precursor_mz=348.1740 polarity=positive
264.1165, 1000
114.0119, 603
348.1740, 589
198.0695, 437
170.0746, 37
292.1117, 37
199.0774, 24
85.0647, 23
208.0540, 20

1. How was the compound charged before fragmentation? [M+H]+
2. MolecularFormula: C18H25N3O2S
3. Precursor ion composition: C18H26N3O2S+
4. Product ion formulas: 264.1165 C13H18N3OS+, 198.0695 C8H12N3OS+, 114.0119 C3H4N3S+
5. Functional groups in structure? amide, benzene ring
6. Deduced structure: CCCCC(=O)Nc1nnc(COc2ccc(C(C)(C)C)cc2)s1
7. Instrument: Orbitrap ID-X
8. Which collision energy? NCE 20
